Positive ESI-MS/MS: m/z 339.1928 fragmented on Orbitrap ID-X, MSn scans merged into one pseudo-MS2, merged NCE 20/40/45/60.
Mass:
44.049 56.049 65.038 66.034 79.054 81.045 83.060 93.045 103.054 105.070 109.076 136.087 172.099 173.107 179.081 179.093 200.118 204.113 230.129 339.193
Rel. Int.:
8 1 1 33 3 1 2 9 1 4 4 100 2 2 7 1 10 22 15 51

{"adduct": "[M+H]+", "formula": "C18H22N6O", "groups": "amide, piperazine, pyrimidine", "smiles": "Cc1cncnc1N1CCN(C(=O)c2cc3c(nn2)CCCC3)CC1"}
